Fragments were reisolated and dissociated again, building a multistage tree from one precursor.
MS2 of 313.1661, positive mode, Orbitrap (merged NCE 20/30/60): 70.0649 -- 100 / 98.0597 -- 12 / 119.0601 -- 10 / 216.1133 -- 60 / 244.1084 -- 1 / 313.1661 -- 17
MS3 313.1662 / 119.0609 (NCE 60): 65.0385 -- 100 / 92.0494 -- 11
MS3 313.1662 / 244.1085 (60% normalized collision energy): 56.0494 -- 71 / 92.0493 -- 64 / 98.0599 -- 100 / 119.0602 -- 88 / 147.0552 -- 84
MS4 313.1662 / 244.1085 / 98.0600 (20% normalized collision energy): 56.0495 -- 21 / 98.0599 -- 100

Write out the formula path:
C17H21N4O2+, minus C10H14N2O2 gives C7H7N2+
C17H21N4O2+, minus C4H7N gives C13H14N3O2+, minus C8H6N2O gives C5H8NO+
Which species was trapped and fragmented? [M+H]+. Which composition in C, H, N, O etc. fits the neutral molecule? C17H20N4O2. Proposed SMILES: CCc1cc(=O)nc(-c2cccc(NC(=O)C3CCCN3)c2)[nH]1.
